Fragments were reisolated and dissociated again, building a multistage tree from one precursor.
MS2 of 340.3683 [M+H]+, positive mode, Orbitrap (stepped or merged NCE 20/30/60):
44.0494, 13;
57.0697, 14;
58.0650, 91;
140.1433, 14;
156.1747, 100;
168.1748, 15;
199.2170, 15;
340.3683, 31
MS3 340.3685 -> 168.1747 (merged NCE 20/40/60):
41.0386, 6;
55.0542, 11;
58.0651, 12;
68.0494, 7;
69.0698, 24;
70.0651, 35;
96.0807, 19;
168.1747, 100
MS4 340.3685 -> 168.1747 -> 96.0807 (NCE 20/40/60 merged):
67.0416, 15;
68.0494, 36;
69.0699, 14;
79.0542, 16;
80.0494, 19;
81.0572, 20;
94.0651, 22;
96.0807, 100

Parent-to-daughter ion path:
C21H46N3+ -(C10H24N2)-> C11H22N+ -(C5H12)-> C6H10N+
Question: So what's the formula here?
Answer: C21H45N3
Question: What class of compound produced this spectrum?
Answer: Organoheterocyclic compounds / Diazinanes
Question: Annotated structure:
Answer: C(CCC)C(CC)CN1CN(CC(CC)CCCC)CC(C)(N)C1
Question: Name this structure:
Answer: hexetidine
